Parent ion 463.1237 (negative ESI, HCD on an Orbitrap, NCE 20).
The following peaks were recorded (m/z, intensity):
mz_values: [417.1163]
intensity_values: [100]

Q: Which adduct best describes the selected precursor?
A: [M+HCOO]-
Q: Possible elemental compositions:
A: C14H25ClF2N4O4S (+0.4 ppm), C20H17F3N4O3 (+0.5 ppm), C16H31ClO6S2 (+1.0 ppm), C16H16F2N10S (+1.6 ppm), C25H23ClN2S (-3.7 ppm); 109 CHNOPSFCl formulas within 5 ppm
Q: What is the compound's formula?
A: C20H17F3N4O3
Q: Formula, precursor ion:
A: C21H18F3N4O5-
Q: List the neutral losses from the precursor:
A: CH2O2 (formic acid from the adduct) to 417.1163
Q: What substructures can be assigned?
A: amide; alcohol; aniline nitrogen; benzene ring; pyrimidine; trifluoromethyl
Q: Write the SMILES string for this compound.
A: OCCNC(=O)c1cccc(-c2cc(Nc3ccc(OC(F)(F)F)cc3)ncn2)c1
Q: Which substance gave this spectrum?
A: GNF-5
